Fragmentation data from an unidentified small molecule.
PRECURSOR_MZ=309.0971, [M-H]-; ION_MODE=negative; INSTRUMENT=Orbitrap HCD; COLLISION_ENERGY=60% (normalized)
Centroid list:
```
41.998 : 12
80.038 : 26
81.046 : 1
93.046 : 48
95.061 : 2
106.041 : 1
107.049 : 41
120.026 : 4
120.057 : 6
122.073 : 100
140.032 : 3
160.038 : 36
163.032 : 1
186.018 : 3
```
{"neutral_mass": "310.1041", "precursor_ion": "C14H12F3N4O-", "fragments": "160.038 C7H5F3N-; 122.073 C6H8N3-; 120.057 C6H6N3-; 120.026 C7H3FN-; 107.049 C5H5N3-; 93.046 C5H5N2-; 80.038 C4H4N2-; 41.998 CNO-", "diagnostic_ions": "41.998 = cyanate", "formula": "C14H13F3N4O", "rdbe": "9", "groups": "urea; benzene ring; imidazole; trifluoromethyl", "name": "N-[2-(TRIFLUOROMETHYL)PHENYL]-1H,4H,5H,6H,7H-IMIDAZO[4,5-C]PYRIDINE-5-CARBOXAMIDE", "smiles": "c12[nH]cnc1CCN(C(=O)Nc1ccccc1C(F)(F)F)C2"}
